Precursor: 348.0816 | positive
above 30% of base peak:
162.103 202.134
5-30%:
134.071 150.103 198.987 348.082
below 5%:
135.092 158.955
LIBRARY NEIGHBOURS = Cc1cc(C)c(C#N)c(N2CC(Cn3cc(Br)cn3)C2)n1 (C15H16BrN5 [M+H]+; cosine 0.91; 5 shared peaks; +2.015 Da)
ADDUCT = [M+H]+
NEUTRAL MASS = 347.0746
FORMULA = C15H18BrN5
FRAGMENTS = 202.134 C12H16N3+, 198.987 C7H8BrN2+, 162.103 C9H12N3+
SMILES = Brc1cnn(CC2CN(c3ncnc4c3CCCC4)C2)c1
INSTRUMENT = Orbitrap ID-X
COLLISION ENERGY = NCE 45
